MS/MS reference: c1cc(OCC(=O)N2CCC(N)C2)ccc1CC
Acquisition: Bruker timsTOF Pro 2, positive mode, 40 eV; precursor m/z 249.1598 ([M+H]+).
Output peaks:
68.051 : 0.14 (C4H6N+)
70.066 : 0.10 (C4H8N+)
77.040 : 0.20 (C6H5+)
79.055 : 0.42 (C6H7+)
82.066 : 0.21 (C5H8N+)
83.074 : 0.08 (C5H9N+)
85.077 : 0.22 (C4H9N2+)
91.055 : 0.20 (C7H7+)
99.093 : 0.14 (C5H11N2+)
103.055 : 0.30 (C8H7+)
105.071 : 1.00 (C8H9+)
107.086 : 0.21 (C8H11+)
111.069 : 0.16 (C6H9NO+)
112.076 : 0.10 (C6H10NO+)
133.077 : 0.09
135.081 : 0.42 (C9H11O+)
